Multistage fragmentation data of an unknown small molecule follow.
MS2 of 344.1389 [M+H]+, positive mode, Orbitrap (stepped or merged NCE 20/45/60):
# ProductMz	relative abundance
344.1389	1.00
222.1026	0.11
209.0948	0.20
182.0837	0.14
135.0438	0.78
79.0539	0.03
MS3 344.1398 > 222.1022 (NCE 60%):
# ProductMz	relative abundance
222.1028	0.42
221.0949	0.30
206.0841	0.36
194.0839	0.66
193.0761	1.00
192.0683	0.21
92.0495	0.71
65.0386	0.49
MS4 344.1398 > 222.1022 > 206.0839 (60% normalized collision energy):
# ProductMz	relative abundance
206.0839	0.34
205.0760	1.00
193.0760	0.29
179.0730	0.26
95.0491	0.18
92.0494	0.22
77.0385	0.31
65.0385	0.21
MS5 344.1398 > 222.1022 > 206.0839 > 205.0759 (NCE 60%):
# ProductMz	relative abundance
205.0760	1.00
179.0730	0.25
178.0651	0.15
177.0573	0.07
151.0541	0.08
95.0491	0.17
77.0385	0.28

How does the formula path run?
C21H18N3O2+ -(C7H6O2)-> C14H12N3+ -(H2N)-> C14H10N2+ -(H)-> C14H9N2+
- Deduce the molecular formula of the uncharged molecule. C21H17N3O2
- Tentative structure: c1cc(NCc2ccc3c(c2)OCO3)cc(-c2nc3ccccc3[nH]2)c1
